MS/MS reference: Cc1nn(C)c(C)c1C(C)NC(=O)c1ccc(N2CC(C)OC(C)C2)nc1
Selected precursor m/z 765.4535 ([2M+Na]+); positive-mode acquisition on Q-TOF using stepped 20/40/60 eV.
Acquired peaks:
large (above 30% of base peak): 394.2222 [C20H29N5NaO2+]
medium (5-30%): 137.1071 [C8H13N2+], 258.1254, 259.1215
CCS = 273.6
